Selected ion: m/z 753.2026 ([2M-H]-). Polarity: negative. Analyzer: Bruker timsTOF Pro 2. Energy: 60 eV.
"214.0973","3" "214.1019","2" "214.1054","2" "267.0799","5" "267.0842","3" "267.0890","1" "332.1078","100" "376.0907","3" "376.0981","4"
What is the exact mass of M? 377.1045. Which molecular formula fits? C17H19N3O5S. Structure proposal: c1(C(=O)O)cnn(-c2ccc(C(=O)N(C)C3CCS(=O)(=O)C3)cc2)c1C. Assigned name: 1-{4-[(1,1-dioxo-1lambda6-thiolan-3-yl)(methyl)carbamoyl]phenyl}-5-methyl-1H-pyrazole-4-carboxylic acid.
